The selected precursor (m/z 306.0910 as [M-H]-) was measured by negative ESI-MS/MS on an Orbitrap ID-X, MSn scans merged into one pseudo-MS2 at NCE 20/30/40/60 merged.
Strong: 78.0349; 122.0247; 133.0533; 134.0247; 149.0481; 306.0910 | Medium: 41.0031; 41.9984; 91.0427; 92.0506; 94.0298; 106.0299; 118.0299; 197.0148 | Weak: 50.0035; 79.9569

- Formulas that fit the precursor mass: C11H15F2N3O5 (+1.0 ppm), C7H20ClFN5O3P (+2.1 ppm), C16H18ClNO3 (+2.5 ppm), C14H17N3O3S (-2.6 ppm), C14H14FN3O4 (+4.7 ppm); 24 CHNOPSFCl formulas within 5 ppm
- Formula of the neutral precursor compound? C14H17N3O3S
- Annotate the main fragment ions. 197.0148 C8H7NO3S-, 133.0533 C8H7NO-, 92.0506 C6H6N-, 78.0349 C5H4N-, 41.9984 CNO-
- Structure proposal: CCc1nc(C)cn1S(=O)(=O)c1ccc(NC(C)=O)cc1
